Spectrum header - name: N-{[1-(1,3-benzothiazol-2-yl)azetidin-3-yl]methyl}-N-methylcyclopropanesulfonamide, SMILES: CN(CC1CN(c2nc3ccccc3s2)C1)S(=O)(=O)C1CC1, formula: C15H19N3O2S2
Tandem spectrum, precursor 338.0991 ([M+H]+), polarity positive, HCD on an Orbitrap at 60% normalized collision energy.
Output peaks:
{"msms": [[41.0386, 0.052], [44.0495, 0.040], [70.0650, 0.032], [84.0806, 0.020], [105.0005, 0.021], [136.0215, 0.267], [148.0427, 0.049], [149.0294, 0.023], [162.0372, 0.057], [163.0325, 1.000], [174.0375, 0.114], [175.0325, 0.132], [175.0459, 0.026], [189.0483, 0.750], [190.0560, 0.064], [201.0482, 0.020], [203.0641, 0.027]]}
